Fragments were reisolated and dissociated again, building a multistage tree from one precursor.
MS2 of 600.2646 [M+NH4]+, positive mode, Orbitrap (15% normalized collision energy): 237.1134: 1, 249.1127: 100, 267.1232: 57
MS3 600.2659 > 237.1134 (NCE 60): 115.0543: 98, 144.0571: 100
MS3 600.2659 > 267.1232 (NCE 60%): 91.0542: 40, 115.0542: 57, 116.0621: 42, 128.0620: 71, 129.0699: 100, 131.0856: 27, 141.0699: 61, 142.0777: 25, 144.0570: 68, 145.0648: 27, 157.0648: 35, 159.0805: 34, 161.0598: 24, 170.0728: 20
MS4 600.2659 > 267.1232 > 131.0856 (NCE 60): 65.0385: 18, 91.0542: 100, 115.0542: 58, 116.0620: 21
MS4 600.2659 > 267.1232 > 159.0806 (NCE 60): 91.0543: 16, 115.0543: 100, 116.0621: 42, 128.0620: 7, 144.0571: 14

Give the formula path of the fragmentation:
C28H42NO13+ -(C15H25NO9)-> C13H17O4+
C28H42NO13+ -(C14H23NO8)-> C14H19O5+ -(C3H8O4)-> C11H11O+
{"formula": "C28H38O13", "smiles": "Oc1c(OC)cc(C2c3cc(OC)c(OC4OC(CO)C(O)C(O)C4O)c(OC)c3CC(CO)C2CO)cc1OC"}
